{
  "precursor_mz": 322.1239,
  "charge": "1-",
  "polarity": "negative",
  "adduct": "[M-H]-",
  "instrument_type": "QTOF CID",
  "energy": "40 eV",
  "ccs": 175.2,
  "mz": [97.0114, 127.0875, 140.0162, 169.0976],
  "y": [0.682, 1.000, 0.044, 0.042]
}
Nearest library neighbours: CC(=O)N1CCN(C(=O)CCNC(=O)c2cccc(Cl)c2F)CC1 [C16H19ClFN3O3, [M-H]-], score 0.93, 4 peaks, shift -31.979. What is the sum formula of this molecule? C15H21N3O3S. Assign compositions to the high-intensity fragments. 169.0976 C8H13N2O2-, 140.0162 C6H6NOS-, 127.0875 C6H11N2O-, 97.0114 C5H5S-. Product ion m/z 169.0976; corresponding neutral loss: C7H7NOS. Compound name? N-[3-(4-acetylpiperazin-1-yl)-3-oxopropyl]-3-methylthiophene-2-carboxamide. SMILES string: CC(=O)N1CCN(C(=O)CCNC(=O)c2sccc2C)CC1.
